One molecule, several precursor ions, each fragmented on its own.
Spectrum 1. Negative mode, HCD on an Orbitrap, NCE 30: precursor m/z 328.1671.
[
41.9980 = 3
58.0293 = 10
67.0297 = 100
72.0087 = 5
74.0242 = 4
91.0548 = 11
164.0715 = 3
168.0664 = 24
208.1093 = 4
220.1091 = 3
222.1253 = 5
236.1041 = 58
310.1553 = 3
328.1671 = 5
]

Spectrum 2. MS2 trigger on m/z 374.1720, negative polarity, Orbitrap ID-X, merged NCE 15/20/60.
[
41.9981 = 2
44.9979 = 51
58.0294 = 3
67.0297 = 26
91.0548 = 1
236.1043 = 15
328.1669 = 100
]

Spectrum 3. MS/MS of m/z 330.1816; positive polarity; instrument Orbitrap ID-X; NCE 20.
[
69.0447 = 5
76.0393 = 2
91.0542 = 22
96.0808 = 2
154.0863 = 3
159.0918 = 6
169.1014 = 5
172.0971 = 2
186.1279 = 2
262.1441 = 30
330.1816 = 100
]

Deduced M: 329.1744 from 328.1671 as [M-H]-; 329.1738 from 374.1720 as [M+HCOO]-; 329.1743 from 330.1816 as [M+H]+.
1. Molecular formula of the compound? C18H23N3O3
2. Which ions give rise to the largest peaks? from the [M+H]+ precursor, 262.1441 C15H20NO3+; 91.0542 C7H7+; 69.0447 C3H5N2+
3. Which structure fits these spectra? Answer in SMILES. O=C(COCc1ccccc1)NC1CC(Cn2ccnc2)CC1O
